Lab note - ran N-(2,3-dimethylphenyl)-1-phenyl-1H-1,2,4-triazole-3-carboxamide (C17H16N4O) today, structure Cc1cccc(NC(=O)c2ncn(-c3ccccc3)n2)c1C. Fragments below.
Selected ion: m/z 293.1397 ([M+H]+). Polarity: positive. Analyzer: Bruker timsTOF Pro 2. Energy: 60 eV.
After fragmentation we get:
117.0456 100 | 77.0399 70 | 172.0514 64 | 90.0348 30 | 92.0510 19 | 144.0563 10 | 145.0404 6
